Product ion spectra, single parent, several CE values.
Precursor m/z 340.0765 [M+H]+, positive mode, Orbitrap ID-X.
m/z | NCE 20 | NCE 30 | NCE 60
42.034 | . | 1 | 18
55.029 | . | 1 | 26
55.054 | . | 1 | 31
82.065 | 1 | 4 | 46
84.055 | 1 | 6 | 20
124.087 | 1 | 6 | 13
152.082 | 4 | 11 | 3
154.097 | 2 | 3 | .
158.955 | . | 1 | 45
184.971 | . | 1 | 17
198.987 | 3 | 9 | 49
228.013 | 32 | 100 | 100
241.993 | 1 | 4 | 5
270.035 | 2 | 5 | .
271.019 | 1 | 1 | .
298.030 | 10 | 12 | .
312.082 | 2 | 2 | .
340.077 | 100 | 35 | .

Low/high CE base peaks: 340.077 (C13H19BrN5O+) / 228.013 (C8H11BrN3+).
1. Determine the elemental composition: C13H18BrN5O
2. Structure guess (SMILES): CC(C)c1noc(CN2CC(Cn3cc(Br)cn3)C2)n1
